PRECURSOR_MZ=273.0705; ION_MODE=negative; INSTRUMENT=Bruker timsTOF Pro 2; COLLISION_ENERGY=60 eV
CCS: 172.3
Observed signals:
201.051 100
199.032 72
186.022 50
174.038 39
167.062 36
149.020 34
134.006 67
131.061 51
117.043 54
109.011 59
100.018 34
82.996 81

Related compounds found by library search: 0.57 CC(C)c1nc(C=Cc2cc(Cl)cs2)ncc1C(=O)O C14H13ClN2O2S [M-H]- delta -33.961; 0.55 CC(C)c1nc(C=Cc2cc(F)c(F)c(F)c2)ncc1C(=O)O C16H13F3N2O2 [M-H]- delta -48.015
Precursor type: [M-H]-
Monoisotopic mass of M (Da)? 274.0776
Candidate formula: C14H14N2O2S
Identify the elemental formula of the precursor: C14H13N2O2S-
For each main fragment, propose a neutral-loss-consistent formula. 201.051 C11H9N2S-, 199.032 C11H7N2S-, 82.996 C4H3S-
RDBE: 9
Functional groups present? carboxylic acid; thiophene; pyrimidine
Structure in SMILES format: n1c(C=Cc2cccs2)ncc(C(=O)O)c1C(C)C
Record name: 4-(propan-2-yl)-2-[2-(thiophen-2-yl)ethenyl]pyrimidine-5-carboxylic acid
